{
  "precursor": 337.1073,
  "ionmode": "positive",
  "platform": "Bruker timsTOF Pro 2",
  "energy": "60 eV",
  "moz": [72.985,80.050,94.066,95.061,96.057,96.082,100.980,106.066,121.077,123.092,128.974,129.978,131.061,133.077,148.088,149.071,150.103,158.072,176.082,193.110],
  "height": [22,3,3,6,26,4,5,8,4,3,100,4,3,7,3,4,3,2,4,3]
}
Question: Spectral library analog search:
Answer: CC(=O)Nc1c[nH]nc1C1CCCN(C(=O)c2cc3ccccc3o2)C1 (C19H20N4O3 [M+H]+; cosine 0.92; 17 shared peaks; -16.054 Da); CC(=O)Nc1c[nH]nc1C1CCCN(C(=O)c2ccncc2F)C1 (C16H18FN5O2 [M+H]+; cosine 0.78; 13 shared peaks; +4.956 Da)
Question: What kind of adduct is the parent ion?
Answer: [M+H]+
Question: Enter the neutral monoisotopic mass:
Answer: 336.0989
Question: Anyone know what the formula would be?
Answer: C15H17ClN4O3
Question: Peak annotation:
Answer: 149.071 C8H9N2O+; 133.077 C8H9N2+; 128.974 C5H2ClO2+; 106.066 C7H8N+; 100.980 C4H2ClO+; 96.057 C4H6N3+; 95.061 C5H7N2+; 72.985 C3H2Cl+
Question: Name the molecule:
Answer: N-{3-[1-(5-chlorofuran-2-carbonyl)piperidin-3-yl]-1H-pyrazol-4-yl}acetamide
Question: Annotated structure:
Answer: CC(=O)Nc1c[nH]nc1C1CCCN(C(=O)c2ccc(Cl)o2)C1
